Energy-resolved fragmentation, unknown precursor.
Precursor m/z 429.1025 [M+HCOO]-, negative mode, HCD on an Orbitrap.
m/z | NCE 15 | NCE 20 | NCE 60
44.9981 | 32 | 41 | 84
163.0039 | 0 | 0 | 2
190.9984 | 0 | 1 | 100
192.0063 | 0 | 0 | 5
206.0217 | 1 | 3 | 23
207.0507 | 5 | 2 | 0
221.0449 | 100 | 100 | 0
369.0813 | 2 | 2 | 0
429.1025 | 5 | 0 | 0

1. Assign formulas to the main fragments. 221.0449 C11H9O5-, 206.0217 C10H6O5-, 44.9981 CHO2-
2. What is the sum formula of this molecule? C17H20O10
3. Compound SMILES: C(O)C1OC(Oc2c(OC)c(OC)cc3ccc(=O)oc23)C(O)C(O)C1O
4. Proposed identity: 6,7-dimethoxy-8-[(2S,3R,4S,5S,6R)-3,4,5-trihydroxy-6-(hydroxymethyl)oxan-2-yl]oxychromen-2-one
